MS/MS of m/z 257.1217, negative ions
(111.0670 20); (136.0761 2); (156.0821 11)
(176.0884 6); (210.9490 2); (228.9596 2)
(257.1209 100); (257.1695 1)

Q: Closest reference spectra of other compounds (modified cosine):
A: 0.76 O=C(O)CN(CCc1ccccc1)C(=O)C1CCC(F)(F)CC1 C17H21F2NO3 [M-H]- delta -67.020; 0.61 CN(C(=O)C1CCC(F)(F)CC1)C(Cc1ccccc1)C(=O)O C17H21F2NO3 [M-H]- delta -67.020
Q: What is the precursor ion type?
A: [M-H]-
Q: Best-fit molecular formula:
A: C11H16F2N4O
Q: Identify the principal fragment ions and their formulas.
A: 111.0670 C4H7N4-
Q: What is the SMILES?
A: CN(Cc1ncn[nH]1)C(=O)C1CCC(F)(F)CC1
Q: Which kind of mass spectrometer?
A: Orbitrap ID-X
Q: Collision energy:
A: NCE 20
